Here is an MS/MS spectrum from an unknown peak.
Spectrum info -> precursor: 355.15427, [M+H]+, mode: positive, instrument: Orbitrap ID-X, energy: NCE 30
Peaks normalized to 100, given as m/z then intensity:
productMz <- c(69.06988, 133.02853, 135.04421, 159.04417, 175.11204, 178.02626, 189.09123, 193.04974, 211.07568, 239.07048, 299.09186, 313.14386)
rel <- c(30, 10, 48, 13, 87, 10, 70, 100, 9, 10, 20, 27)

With [M+H]+ as the ion type, we get M = 355.15427 - 1.0073 = 354.1470.
Candidates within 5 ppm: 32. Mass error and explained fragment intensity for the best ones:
C21H22O5 +0.8 ppm, 100%
C14H22N6O3S -1.2 ppm, 71%
C19H24F2O2S +1.4 ppm, 98%
C18H23FO6 -2.5 ppm, 85%
C15H23N4O4P +3.7 ppm, 91%
Fragments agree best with C21H22O5, which has 11 rings plus double bonds and a +0.8 ppm error.
Given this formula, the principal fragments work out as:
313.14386 C19H21O4+, loss of C2H2O
299.09186 C17H15O5+, loss of butene (C4H8)
193.04974 C10H9O4+, loss of C11H14O
189.09123 C12H13O2+, loss of C9H10O3
175.11204 C12H15O+, loss of C9H8O4
159.04417 C10H7O2+, loss of C11H16O3
135.04421 C8H7O2+, loss of C13H16O3
133.02853 C8H5O2+, loss of C13H18O3
69.06988 C5H9+, loss of C16H14O5; prenyl cation
Bond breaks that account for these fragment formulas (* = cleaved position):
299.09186 *Cc1cc(C(=O)C=Cc2ccc(O)c(O)c2OC)ccc1O
193.04974 *C(=O)C=Cc1ccc(O)c(O)c1OC
189.09123 *C(=O)c1ccc(O)c(CC=C(C)C)c1
175.11204 *C(=O)c1ccc(*)c(CC=C(C)C)c1
npclassifier: Shikimates and Phenylpropanoids > Flavonoids
It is Licochalcone D, C21H22O5; SMILES string COc1c(C=CC(=O)c2ccc(O)c(CC=C(C)C)c2)ccc(O)c1O.
